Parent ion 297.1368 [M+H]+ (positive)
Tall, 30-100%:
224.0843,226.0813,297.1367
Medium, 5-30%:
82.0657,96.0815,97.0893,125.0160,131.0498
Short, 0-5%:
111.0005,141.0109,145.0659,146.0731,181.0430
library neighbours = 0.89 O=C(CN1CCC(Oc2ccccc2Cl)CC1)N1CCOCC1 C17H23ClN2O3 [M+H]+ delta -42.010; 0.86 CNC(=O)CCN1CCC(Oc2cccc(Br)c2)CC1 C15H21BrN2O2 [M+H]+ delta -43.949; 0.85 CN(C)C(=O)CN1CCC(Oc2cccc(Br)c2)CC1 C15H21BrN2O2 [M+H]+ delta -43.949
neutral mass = 296.1292
formula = C15H21ClN2O2
fragments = 224.0843 C12H15ClNO+; 141.0109 C7H6ClO+; 131.0498 C9H7O+; 125.0160 C7H6Cl+; 97.0893 C6H11N+; 96.0815 C6H10N+; 82.0657 C5H8N+
diagnostic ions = 125.0160 = chlorobenzyl
smiles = CNC(=O)CCN1CCC(Oc2ccccc2Cl)CC1
name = 3-[4-(2-chlorophenoxy)piperidin-1-yl]-N-methylpropanamide
instrument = Bruker timsTOF Pro 2
collision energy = 20/40/60 eV combined
ccs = 169.1
